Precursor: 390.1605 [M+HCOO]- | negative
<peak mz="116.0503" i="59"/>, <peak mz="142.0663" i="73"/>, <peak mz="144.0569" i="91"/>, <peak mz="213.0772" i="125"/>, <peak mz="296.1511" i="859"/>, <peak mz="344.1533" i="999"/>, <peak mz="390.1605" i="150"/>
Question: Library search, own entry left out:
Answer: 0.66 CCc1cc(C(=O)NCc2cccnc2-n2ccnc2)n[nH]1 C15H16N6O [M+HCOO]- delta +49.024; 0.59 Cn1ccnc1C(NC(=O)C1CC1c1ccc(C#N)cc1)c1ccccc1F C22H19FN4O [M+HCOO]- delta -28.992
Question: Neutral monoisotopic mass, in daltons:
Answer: 345.1623
Question: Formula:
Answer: C17H23N5OS
Question: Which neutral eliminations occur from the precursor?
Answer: CH2O2 (formic acid from the adduct) to 344.1533
Question: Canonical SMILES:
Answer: C(NC(=O)NC(C)c1ccc(-n2ccnn2)cc1)C1(SC)CCC1
Question: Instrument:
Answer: Bruker timsTOF Pro 2
Question: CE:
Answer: stepped 20/40/60 eV
Question: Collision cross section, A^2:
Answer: 197.8
